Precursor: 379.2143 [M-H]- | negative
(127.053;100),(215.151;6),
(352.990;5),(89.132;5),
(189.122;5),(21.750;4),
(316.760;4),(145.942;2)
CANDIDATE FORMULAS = C22H28N4O2 (+0.9 ppm), C19H29FN4O3 (-2.1 ppm), C22H36OS2 (+2.2 ppm), C12H29FN10OS (-3.9 ppm), C16H30F2N4O4 (-5.1 ppm); 43 CHNOPSFCl formulas within 10 ppm
FORMULA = C22H28N4O2
SMILES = CCc1cc(N2CCC(NC(=O)C3(O)CCc4ccccc4C3)CC2)ncn1
INSTRUMENT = Bruker timsTOF Pro 2
COLLISION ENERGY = 40 eV
CCS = 224.5
